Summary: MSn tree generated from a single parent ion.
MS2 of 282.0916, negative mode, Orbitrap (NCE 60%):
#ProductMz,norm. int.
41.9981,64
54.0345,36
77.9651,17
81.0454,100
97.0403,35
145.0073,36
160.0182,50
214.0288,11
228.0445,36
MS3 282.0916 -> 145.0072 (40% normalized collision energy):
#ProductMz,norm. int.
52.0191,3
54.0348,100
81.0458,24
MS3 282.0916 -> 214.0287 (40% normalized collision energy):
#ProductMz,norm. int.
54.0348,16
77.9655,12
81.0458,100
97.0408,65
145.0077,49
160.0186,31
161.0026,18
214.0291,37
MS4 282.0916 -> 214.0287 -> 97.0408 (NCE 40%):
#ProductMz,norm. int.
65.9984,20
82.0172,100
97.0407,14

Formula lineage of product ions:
C12H16N3O3S- -(C8H11NO)-> C4H5N2O2S-
C12H16N3O3S- -(C5H8)-> C7H8N3O3S-
- How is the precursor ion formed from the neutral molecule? [M-H]-
- Elemental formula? C12H17N3O3S
- Putative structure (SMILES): CC1CC=CCC1C(=O)NS(=O)(=O)c1ccnn1C
